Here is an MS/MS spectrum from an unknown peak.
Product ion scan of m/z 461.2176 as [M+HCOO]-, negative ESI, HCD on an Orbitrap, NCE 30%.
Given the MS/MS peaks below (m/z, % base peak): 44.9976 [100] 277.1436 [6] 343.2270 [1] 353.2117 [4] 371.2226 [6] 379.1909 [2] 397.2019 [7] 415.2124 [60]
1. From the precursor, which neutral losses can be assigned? CH2O2 (formic acid from the adduct) to 415.2124
2. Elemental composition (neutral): C24H32O6
3. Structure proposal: CC12CCC(O)CC1CCC1C2C(=O)C(O)C2(C)C(c3ccc(=O)oc3)CCC12O
4. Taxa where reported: Bufo gargarizans, Bufo bufo
